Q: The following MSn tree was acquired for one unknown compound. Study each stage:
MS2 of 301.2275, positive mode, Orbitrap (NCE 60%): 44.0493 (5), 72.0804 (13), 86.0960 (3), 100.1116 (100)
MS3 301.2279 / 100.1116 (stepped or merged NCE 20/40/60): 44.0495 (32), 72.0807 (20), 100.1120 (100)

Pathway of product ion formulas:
C19H29N2O+, minus C13H15NO gives C6H14N+
1. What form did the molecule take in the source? [M+H]+
2. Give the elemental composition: C19H28N2O
3. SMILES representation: CCN(CC)C(C)C(=O)Nc1c2c(cc3c1CCC3)CCC2
